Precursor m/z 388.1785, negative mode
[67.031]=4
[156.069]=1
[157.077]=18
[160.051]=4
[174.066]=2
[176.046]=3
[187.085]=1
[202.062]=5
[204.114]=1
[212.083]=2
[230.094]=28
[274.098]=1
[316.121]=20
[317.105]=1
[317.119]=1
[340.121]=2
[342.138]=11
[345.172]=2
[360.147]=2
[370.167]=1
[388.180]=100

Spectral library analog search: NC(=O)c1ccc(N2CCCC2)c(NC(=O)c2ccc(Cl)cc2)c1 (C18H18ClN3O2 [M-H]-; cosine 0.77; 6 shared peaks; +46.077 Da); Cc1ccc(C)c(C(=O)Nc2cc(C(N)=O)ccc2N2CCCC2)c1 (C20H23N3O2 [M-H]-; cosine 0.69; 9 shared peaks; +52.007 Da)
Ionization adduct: [M-H]-
Q: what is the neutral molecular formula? C22H23N5O2
Peak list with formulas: 342.138 C20H16N5O-, 316.121 C18H14N5O-, 230.094 C12H12N3O2-, 202.062 C10H8N3O2-, 157.077 C10H9N2-
Propose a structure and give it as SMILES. NC(=O)c1ccc(N2CCCC2)c(NC(=O)c2ccc(Cn3cccn3)cc2)c1
Can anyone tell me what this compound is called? 3-{4-[(1H-pyrazol-1-yl)methyl]benzamido}-4-(pyrrolidin-1-yl)benzamide
Instrument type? Bruker timsTOF Pro 2
Energy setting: 40 eV
Collision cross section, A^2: 205.6
